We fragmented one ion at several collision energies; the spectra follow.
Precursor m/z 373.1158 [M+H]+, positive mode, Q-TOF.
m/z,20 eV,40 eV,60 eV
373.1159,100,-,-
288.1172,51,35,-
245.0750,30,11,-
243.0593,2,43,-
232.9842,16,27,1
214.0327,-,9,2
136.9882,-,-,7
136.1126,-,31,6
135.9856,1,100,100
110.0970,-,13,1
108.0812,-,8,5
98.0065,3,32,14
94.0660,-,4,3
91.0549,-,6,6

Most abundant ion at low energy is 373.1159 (C18H21N4OS2+); at high energy it is 135.9856 (C6H2NOS+).
- What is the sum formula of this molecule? C18H20N4OS2
- Molecular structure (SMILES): CN(Cc1nccs1)C1CC12CCN(C(=O)c1sccc1C#N)CC2
